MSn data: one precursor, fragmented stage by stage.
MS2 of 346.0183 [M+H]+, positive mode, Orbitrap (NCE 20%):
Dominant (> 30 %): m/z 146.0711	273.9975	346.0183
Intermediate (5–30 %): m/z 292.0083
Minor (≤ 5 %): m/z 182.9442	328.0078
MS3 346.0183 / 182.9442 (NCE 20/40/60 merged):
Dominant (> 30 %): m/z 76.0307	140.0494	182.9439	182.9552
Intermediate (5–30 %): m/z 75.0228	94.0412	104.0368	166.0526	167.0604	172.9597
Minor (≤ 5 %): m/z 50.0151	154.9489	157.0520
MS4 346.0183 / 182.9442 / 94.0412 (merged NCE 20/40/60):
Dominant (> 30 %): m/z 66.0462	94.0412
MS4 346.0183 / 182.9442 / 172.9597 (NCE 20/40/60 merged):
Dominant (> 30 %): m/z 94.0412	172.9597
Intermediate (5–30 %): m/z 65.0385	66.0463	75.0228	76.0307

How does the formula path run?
C15H13BrN3O2+, minus C8H9N3O gives C7H4BrO+
{"formula": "C15H12BrN3O2", "smiles": "O=C1CCN(C(=O)c2ccc(Br)cc2)c2cnccc2N1"}
